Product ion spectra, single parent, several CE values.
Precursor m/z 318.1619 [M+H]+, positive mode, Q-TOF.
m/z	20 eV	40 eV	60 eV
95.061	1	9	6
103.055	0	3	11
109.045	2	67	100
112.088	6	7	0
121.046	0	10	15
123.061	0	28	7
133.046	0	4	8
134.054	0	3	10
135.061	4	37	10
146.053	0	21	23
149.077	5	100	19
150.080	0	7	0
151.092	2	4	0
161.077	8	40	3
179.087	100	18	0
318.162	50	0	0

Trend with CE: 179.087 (C11H12FO+) dominant early, 109.045 (C7H6F+) dominant late.
FRAGMENTS: 179.087 C11H12FO+, 161.077 C11H10F+, 149.077 C10H10F+, 146.053 C10H7F+, 135.061 C9H8F+, 134.054 C9H7F+, 123.061 C8H8F+, 121.046 C8H6F+
FORMULA: C17H20FN3O2
SMILES: O=C(NCCc1cn[nH]c1)C1(c2cccc(F)c2)CCOCC1
